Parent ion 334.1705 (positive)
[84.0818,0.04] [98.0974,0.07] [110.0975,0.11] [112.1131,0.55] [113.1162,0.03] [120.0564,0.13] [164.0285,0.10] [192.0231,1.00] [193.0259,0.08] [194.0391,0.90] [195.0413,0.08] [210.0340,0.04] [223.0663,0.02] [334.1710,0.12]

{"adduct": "[M+H]+", "formula": "C16H23N5OS", "smiles": "CN1CCCC(CN(C)C(=O)c2csc(-c3cnn(C)c3)n2)C1", "name": "N-methyl-2-(1-methyl-1H-pyrazol-4-yl)-N-[(1-methylpiperidin-3-yl)methyl]-1,3-thiazole-4-carboxamide", "instrument": "Bruker timsTOF Pro 2", "collision_energy": "40 eV", "ccs": "182.9"}
